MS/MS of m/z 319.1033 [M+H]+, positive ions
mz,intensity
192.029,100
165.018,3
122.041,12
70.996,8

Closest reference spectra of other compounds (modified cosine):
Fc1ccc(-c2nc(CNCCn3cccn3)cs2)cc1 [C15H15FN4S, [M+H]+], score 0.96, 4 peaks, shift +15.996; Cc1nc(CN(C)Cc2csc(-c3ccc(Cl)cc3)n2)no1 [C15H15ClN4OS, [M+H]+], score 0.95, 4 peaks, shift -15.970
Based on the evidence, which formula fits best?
C15H15FN4OS
Q: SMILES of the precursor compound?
Cc1nc(CN(C)Cc2csc(-c3ccccc3F)n2)no1
MS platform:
Bruker timsTOF Pro 2
CE:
40 eV
